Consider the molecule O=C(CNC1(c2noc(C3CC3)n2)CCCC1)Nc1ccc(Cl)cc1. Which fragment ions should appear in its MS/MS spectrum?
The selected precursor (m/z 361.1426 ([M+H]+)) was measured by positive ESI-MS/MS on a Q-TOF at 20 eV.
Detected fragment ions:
96.0813,57
177.1029,46
185.0485,57
206.1294,27
251.0953,1000
361.1430,33
Collision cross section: 187.4
